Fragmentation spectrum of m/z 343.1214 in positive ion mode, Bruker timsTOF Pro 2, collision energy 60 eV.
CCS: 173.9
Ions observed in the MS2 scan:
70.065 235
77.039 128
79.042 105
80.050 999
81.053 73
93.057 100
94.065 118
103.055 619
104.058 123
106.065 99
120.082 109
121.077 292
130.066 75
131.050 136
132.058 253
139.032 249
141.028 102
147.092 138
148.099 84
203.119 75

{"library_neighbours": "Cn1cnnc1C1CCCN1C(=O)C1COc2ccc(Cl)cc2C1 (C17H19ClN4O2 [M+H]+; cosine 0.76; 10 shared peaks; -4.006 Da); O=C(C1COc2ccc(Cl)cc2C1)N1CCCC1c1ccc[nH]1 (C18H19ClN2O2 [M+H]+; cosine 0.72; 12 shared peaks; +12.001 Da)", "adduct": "[M+H]+", "neutral_mass": "342.1135", "formula": "C19H19ClN2O2", "smiles": "O=C(C1COc2ccc(Cl)cc2C1)N1CCCC1c1ccncc1"}
